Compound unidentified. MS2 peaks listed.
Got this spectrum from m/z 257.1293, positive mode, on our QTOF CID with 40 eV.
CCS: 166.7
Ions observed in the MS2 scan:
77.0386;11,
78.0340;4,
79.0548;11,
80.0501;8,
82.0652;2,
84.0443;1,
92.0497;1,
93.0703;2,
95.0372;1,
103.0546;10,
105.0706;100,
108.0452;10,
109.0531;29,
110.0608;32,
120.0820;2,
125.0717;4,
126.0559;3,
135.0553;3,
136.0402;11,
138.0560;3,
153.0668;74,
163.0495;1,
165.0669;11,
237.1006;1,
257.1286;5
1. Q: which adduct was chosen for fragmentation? [M+H]+
2. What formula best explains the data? C15H16N2O2
3. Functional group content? amide; benzene ring; pyridine
4. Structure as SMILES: Cc1ccccc1CNC(=O)c1ccn(C)c(=O)c1
